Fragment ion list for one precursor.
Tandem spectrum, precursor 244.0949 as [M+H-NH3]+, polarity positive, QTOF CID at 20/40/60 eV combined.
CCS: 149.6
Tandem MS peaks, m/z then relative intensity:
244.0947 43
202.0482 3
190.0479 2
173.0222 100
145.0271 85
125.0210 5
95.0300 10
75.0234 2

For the [M+H-NH3]+ case the neutral comes to 244.0949 + 16.0193 = 260.1142 Da.
Taking C12H15F3N2O from the 17 candidates at 10 ppm (+2.0 ppm error, RDBE 5).
Can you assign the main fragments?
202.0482 C9H7F3NO+, loss of C3H6
173.0222 C8H4F3O+, loss of C4H9N
145.0271 C7H4F3+, loss of C5H9NO
Fragments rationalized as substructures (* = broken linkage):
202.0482 *CNC(=O)c1ccc(C(F)(F)F)cc1
173.0222 *C(=O)c1ccc(C(F)(F)F)cc1
145.0271 *c1ccc(C(F)(F)F)cc1
Identified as CC(CN)CNC(=O)c1ccc(C(F)(F)F)cc1 (molecular formula C12H15F3N2O).
